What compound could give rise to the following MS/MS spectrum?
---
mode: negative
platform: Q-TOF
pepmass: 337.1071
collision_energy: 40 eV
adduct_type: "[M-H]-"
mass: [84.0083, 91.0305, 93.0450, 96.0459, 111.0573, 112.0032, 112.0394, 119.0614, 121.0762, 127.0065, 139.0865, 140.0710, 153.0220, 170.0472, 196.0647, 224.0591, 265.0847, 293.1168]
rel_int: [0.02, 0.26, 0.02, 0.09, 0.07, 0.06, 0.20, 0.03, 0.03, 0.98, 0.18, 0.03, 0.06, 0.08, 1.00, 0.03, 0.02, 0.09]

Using [M-H]-, the arithmetic 337.1071 + 1.0073 gives 338.1144 Da for M.
Formula: C15H19ClN4O3, -0.6 ppm, RDBE 8 (one of 75 candidates at 10 ppm).
Going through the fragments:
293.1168 C14H18ClN4O-, loss of carbon dioxide (CO2)
196.0647 C9H11ClN3-, loss of C6H7NO3
170.0472 C7H9ClN3-, loss of C8H9NO3
139.0865 C7H11N2O-, loss of C8H7ClN2O2
127.0065 C5H4ClN2-, loss of C10H14N2O3
112.0394 C5H6NO2-, loss of C10H12ClN3O
111.0573 C5H7N2O-, loss of C10H11ClN2O2
96.0459 C5H6NO-, loss of C10H12ClN3O2
91.0305 C5H3N2-, loss of C10H15ClN2O3
Verdict: O=C(O)C1CCC(C(=O)N2CCN(c3ncccc3Cl)CC2)N1 (formula C15H19ClN4O3).
